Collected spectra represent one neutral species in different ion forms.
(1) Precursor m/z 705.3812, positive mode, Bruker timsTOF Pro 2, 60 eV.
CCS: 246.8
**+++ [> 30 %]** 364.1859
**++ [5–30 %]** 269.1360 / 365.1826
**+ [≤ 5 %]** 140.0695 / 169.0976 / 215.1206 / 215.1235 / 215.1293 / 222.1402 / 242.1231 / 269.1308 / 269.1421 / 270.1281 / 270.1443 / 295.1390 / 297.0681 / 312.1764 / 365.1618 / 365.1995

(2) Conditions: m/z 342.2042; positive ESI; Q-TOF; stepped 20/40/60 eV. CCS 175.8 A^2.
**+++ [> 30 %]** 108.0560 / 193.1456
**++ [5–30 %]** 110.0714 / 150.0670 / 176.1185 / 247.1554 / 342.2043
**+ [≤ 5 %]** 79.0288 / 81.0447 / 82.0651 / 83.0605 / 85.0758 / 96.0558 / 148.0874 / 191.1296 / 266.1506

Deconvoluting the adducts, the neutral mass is 341.1960 from 705.3812 as [2M+Na]+; 341.1969 from 342.2042 as [M+H]+.
formula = C17H23N7O
fragments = from the [2M+Na]+ precursor, 364.1859 C17H23N7NaO+; 269.1360 C13H18N4NaO+
smiles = n12c(nnc1C1CCN(C(=O)CCNc3ncccn3)CC1)CCC2
